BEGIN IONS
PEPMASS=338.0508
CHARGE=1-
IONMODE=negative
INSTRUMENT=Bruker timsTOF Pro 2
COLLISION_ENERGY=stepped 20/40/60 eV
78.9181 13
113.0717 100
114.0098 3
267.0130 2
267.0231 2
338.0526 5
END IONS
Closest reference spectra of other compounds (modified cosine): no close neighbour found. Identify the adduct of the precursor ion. [M-H]-. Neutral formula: C14H18BrN3O2. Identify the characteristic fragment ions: 78.9181 = bromide. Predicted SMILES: Cc1ccc(Br)c(CNC(=O)N2CCNC(=O)CC2)c1.
